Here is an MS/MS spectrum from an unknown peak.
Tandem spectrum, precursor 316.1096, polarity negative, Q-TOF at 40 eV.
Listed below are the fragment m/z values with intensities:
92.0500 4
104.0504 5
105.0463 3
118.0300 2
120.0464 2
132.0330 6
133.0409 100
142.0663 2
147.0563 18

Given [M-H]-, one obtains M = 316.1096 + 1.0073 = 317.1169 Da.
50 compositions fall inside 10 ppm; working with C19H15N3O2 (+1.4 ppm; RDBE 14).
Assign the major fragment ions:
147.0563 C8H7N2O-, loss of C11H7NO
133.0409 C7H5N2O-, loss of C12H9NO
132.0330 C7H4N2O-, loss of C12H10NO
104.0504 C7H6N-, loss of C12H8N2O2
92.0500 C6H6N-, loss of C13H8N2O2
The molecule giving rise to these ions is Cc1ccn(CC(=O)Nc2cccc3ccccc23)c(=O)c1C#N (C19H15N3O2).
